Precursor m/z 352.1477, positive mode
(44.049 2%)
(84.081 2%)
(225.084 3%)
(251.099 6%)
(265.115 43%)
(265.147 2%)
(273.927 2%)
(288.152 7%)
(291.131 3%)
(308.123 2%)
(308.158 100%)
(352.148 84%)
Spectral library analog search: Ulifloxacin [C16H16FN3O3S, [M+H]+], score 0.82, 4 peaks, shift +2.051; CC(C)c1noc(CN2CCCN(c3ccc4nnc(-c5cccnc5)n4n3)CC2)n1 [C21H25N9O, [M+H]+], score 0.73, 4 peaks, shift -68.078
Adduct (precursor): [M+H]+
Which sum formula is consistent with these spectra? C17H19F2N3O3
Main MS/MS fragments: 308.158 C16H20F2N3O+, 265.115 C14H15F2N2O+, 251.099 C13H13F2N2O+
Enter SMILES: CCn1cc(C(=O)O)c(=O)c2cc(F)c(N3CCNC(C)C3)c(F)c21
Molecule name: lomefloxacin
MS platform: Orbitrap ID-X
CE: 20% (normalized)
